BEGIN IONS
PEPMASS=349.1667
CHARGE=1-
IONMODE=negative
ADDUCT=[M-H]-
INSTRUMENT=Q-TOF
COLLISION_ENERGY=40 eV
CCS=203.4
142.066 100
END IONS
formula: C20H22N4O2
groups: amide, alcohol, benzene ring, pyrazole
smiles: O=C(NC1CC(Cn2cccn2)CC1O)c1c[nH]cc1-c1ccccc1
name: rac-N-[(1R,2R)-2-hydroxy-4-[(1H-pyrazol-1-yl)methyl]cyclopentyl]-4-phenyl-1H-pyrrole-3-carboxamide
